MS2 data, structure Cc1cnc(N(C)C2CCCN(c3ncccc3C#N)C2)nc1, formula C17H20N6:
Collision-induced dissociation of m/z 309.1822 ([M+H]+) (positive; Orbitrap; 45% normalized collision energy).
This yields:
67.054 2
124.087 4
132.056 53
148.087 3
158.071 27
169.076 7
186.103 100
309.182 14
